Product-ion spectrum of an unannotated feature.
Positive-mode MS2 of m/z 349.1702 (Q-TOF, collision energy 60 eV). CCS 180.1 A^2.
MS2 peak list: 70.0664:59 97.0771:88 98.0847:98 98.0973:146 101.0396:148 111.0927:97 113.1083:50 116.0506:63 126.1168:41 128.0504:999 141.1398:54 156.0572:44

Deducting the [M+H]+ adduct from the precursor gives 349.1702 - 1.0073 = 348.1629 Da.
Of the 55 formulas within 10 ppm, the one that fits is C17H24N4O2S (+2.7 ppm, RDBE 8).
Going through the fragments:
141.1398 C8H17N2+, loss of C9H8N2O2S
128.0504 C9H6N+, loss of C8H19N3O2S
111.0927 C6H11N2+, loss of C11H14N2O2S
98.0973 C6H12N+, loss of C11H13N3O2S
98.0847 C5H10N2+, loss of C12H15N2O2S
97.0771 C5H9N2+, loss of C12H16N2O2S
70.0664 C4H8N+, loss of C13H17N3O2S
Matched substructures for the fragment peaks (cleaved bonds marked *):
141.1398 *C(C)CN1CCN(C)CC1
128.0504 *c1cccc2cnccc12
111.0927 *CN1CCN(C)CC1
98.0847 *N1CCN(C)CC1
We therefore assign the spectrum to CC(CN1CCN(C)CC1)NS(=O)(=O)c1cccc2cnccc12, a compound of formula C17H24N4O2S.
Note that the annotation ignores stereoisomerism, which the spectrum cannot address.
